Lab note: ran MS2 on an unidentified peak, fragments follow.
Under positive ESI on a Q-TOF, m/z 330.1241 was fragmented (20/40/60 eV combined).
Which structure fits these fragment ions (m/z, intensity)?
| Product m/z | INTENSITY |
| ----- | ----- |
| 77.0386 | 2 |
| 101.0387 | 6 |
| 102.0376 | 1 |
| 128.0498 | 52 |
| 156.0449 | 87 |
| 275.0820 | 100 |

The [M+H]+ assignment implies a neutral mass of 330.1241 - 1.0073 = 329.1168 Da.
Formula: C20H15N3O2, +1.2 ppm, RDBE 15 (one of 57 candidates at 10 ppm).
Peak-by-peak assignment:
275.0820 C17H11N2O2+, loss of C3H5N
156.0449 C10H6NO+, loss of C10H10N2O
128.0498 C9H6N+, loss of C11H10N2O2
Cleavage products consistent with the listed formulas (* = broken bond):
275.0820 *C(=O)c1ccccc1NC(=O)c1cccc2cccnc12
156.0449 *C(=O)c1cccc2cccnc12
128.0498 *c1cccc2cccnc12
Best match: N-{2-[(prop-2-yn-1-yl)carbamoyl]phenyl}quinoline-8-carboxamide (C20H15N3O2), SMILES C#CCNC(=O)c1ccccc1NC(=O)c1cccc2cccnc12
